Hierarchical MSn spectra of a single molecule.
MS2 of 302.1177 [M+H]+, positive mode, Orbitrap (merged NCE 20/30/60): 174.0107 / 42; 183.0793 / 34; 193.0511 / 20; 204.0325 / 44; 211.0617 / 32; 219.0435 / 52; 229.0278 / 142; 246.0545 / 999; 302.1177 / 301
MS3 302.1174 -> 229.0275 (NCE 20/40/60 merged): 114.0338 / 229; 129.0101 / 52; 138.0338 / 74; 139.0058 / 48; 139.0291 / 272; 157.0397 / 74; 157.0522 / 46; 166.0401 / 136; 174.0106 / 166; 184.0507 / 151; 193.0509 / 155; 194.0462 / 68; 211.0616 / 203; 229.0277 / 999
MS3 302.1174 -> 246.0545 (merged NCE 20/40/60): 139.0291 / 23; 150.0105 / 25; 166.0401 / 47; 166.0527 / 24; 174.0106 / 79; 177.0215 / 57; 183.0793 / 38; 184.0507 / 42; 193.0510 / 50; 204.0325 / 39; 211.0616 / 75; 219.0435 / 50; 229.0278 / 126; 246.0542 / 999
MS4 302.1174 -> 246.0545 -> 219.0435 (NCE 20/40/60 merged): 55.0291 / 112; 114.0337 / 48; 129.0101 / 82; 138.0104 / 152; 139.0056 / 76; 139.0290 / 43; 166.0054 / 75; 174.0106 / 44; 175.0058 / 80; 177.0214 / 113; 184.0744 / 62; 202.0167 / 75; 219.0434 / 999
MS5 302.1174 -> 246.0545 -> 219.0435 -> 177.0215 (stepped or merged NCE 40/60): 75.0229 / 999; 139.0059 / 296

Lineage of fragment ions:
C15H17ClN5+ -(C4H11N)-> C11H6ClN4+
C15H17ClN5+ -(C4H8)-> C11H9ClN5+ -(CHN)-> C10H8ClN4+ -(CH2N2)-> C9H6ClN2+
formula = C15H16ClN5
class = Organoheterocyclic compounds > Azoles > Pyrazoles
smiles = CC(C)(C)n1nc(-c2ccc(Cl)cc2)c2c(N)ncnc21
name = PP-2
